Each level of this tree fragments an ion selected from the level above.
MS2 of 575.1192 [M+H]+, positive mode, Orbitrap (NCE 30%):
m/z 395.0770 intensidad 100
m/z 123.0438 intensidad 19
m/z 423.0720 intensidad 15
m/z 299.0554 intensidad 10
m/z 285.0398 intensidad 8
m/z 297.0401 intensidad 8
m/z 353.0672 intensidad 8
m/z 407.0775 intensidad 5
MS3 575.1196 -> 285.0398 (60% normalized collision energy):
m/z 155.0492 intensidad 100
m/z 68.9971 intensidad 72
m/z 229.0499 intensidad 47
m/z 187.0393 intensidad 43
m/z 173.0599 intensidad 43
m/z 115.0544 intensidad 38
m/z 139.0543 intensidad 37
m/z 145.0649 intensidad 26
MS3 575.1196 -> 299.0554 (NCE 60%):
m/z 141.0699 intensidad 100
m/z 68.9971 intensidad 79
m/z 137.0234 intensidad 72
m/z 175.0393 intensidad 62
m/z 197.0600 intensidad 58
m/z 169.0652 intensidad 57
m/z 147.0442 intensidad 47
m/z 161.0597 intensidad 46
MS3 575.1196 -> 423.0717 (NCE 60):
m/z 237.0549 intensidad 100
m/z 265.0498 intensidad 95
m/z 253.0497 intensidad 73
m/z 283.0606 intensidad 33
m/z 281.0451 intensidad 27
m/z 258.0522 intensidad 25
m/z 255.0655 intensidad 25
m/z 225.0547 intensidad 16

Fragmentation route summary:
C30H23O12+ -(C15H14O6)-> C15H9O6+
C30H23O12+ -(C14H12O6)-> C16H11O6+
C30H23O12+ -(C8H8O3)-> C22H15O9+
- What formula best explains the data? C30H22O12
- Deduced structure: O=C1Oc2cc(O)c3c(c2C12c1c(O)cc(O)cc1OC2c1ccc(O)c(O)c1)OC(c1ccc(O)c(O)c1)C(O)C3
- Most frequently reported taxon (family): Pinaceae
